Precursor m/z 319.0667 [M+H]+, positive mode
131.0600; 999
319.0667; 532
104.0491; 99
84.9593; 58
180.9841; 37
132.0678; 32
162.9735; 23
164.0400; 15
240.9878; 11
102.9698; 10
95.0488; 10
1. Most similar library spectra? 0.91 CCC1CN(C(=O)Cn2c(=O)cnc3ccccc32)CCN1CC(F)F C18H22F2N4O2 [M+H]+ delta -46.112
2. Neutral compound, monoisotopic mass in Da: 318.0594
3. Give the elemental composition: C16H15ClN2OS
4. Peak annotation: 132.0678 C8H8N2+, 131.0600 C8H7N2+
5. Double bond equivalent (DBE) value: 10
6. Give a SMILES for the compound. c12ccccc1[nH]c(CSCCOc1ccc(Cl)cc1)n2
7. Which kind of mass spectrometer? Orbitrap ID-X
8. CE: NCE 20/30/60 merged
